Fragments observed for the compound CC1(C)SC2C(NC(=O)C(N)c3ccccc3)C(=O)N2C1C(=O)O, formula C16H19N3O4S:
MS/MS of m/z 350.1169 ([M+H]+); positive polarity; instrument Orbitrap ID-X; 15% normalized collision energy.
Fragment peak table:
# >30%
106.0652, 160.0428, 192.0480
# 5-30%
174.0553
# <5%
70.0652, 211.0717, 350.1171
